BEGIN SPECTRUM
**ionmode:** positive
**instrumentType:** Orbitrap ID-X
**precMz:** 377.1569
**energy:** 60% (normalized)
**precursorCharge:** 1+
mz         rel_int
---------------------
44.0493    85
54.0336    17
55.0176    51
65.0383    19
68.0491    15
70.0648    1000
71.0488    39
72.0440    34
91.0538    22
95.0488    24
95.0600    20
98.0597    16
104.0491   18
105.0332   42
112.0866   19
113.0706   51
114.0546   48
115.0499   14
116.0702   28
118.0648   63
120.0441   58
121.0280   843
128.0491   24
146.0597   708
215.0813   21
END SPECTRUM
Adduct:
[M+H]+
Neutral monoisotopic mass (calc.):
376.1495
Which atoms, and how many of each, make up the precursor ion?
C16H21N6O5+
Which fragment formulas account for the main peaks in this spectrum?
114.0546 C5H8NO2+; 113.0706 C5H9N2O+; 70.0648 C4H8N+; 55.0176 C3H3O+; 44.0493 C2H6N+
Deduce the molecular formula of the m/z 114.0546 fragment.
C5H8NO2+
Assign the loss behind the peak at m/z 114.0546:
C11H13N5O3
Top-ranked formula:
C16H20N6O5
RDB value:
10
Detected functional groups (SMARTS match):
carboxylic acid; amide; urea; benzene ring
Output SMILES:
CC(C(=O)NC(CCCNC(N)=O)C(=O)O)n1nnc2ccccc2c1=O
